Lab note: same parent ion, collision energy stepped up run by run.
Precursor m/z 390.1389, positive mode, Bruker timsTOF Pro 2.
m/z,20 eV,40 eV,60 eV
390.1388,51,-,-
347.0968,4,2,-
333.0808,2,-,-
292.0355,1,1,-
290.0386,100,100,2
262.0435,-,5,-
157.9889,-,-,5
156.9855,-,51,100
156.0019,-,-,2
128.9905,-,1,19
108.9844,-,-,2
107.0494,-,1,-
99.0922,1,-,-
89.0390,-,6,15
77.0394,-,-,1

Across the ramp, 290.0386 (C15H10ClFNO2+) is the base peak at the low end and 156.9855 (C7H3ClFO+) at the high end.
{"adduct": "[M+H]+", "fragments": "290.0386 C15H10ClFNO2+, 156.9855 C7H3ClFO+, 128.9905 C6H3ClF+, 89.0390 C7H5+", "formula": "C20H21ClFN3O2", "smiles": "CN1CCN(C(=O)c2ccc(CNC(=O)c3ccc(F)c(Cl)c3)cc2)CC1"}
